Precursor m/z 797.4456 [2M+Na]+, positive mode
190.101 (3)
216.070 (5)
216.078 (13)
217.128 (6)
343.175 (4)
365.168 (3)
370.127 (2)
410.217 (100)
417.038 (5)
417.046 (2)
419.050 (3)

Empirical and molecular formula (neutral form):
C20H29N5O3
Connectivity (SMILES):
COc1cccc(C(CNC(=O)Nc2cnn(CC3CCCO3)c2)N(C)C)c1
Any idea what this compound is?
1-[2-(dimethylamino)-2-(3-methoxyphenyl)ethyl]-3-{1-[(oxolan-2-yl)methyl]-1H-pyrazol-4-yl}urea
Which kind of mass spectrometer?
Bruker timsTOF Pro 2
Energy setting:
stepped 20/40/60 eV
CCS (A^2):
274.4
